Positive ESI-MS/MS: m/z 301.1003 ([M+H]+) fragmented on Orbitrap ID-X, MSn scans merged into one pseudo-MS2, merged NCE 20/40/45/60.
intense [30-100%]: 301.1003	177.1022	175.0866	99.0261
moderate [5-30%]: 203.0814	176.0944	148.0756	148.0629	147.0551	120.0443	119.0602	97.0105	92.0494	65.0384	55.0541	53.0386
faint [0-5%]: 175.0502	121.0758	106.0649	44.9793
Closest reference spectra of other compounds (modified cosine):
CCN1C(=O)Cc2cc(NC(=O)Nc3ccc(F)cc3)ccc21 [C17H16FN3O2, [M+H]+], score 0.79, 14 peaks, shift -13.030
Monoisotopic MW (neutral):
300.0932
Candidate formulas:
C15H18ClFO3 (+0.6 ppm), C16H16N2O2S (-0.8 ppm), C7H18FN6O2PS (-1.1 ppm), C8H20N4O4S2 (+1.4 ppm), C9H13FN8OS (+4.4 ppm); 25 CHNOPSFCl formulas within 5 ppm
Based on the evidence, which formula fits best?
C16H16N2O2S
Exercise: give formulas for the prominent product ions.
177.1022 C10H13N2O+, 175.0866 C10H11N2O+, 99.0261 C5H7S+
Loss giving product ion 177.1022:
C6H4OS
Annotated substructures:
amide; lactam; benzene ring; thiophene
Elucidated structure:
CCN1C(=O)Cc2cc(NC(=O)Cc3cccs3)ccc21
